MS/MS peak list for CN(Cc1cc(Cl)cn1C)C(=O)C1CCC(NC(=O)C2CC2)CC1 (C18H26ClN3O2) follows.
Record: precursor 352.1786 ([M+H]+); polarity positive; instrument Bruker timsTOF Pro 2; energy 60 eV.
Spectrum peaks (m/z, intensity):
>30%: 128.027 [C6H7ClN+]
5-30%: 93.058 [C6H7N+] / 126.092 [C7H12NO+] / 127.019
<5%: 87.000 / 92.050 [C6H6N+]
